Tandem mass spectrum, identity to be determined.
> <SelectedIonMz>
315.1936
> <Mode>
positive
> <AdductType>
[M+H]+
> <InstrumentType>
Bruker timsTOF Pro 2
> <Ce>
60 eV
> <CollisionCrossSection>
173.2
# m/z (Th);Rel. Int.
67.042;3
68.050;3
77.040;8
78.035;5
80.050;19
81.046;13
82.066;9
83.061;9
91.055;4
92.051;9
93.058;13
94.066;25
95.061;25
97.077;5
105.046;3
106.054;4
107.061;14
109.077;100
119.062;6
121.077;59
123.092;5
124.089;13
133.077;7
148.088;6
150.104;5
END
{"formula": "C16H22N6O", "groups": "amide; primary amine; pyrrolidine; imidazole; pyrazole", "smiles": "C1CC1c1cnn(CC(=O)N2CC(N)C(c3cncn3C)C2)c1"}
